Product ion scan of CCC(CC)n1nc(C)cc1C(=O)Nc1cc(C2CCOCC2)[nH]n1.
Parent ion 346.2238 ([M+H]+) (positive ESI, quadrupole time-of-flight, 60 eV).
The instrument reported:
mz & RA \\
109.040 & 100 \\
258.136 & 21 \\
150.104 & 11 \\
168.114 & 11 \\
138.103 & 7 \\
96.057 & 6 \\
133.077 & 4 \\
110.072 & 3 \\
178.099 & 3 \\
96.082 & 3 \\
174.078 & 2 \\
83.061 & 2 \\
